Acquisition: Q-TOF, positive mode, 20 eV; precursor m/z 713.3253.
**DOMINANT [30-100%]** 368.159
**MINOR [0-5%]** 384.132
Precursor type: [2M+Na]+. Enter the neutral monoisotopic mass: 345.1689. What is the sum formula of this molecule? C18H23N3O4.
